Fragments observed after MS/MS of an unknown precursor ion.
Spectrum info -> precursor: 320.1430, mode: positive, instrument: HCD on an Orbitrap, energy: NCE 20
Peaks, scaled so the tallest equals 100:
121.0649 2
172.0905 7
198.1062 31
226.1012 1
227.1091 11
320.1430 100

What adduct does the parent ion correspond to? [M+H]+. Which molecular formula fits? C16H21N3O2S. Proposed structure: CC(Oc1ccccc1)C(=O)Nc1nnc(CC(C)(C)C)s1.
